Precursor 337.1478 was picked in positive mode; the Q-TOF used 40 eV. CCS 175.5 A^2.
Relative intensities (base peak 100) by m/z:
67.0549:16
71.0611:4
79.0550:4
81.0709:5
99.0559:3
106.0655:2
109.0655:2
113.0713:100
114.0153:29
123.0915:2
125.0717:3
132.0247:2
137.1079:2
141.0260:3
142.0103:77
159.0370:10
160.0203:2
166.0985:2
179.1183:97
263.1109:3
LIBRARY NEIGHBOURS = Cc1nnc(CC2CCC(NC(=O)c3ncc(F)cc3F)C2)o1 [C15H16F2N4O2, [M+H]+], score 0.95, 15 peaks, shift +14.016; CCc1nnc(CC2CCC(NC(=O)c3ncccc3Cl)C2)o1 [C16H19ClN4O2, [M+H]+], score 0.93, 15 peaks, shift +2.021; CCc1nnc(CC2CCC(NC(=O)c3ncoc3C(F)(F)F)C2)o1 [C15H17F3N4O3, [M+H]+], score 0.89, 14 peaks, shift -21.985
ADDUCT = [M+H]+
CANDIDATE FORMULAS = C16H18F2N4O2 (+2.2 ppm), C12H23F3O7 (+2.8 ppm), C11H19ClF2N8 (+4.8 ppm), C19H17FN4O (+5.6 ppm), C18H25ClN2S (-6.5 ppm); 55 CHNOPSFCl formulas within 10 ppm
FORMULA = C16H18F2N4O2
FRAGMENTS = 179.1183 C10H15N2O+; 159.0370 C6H5F2N2O+; 142.0103 C6H2F2NO+; 114.0153 C5H2F2N+; 113.0713 C5H9N2O+; 81.0709 C6H9+; 71.0611 C3H7N2+; 67.0549 C5H7+
SMILES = CCc1nnc(CC2CCC(NC(=O)c3ncc(F)cc3F)C2)o1
